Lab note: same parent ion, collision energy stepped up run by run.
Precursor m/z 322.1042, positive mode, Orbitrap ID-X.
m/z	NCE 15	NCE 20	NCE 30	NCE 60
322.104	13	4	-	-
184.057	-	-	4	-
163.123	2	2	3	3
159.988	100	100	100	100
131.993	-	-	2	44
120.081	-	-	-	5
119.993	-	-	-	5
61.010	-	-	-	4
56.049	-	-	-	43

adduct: [M+H]+
formula: C15H19N3OS2
smiles: O=C(CSC1=NCCS1)N1CCN(c2ccccc2)CC1
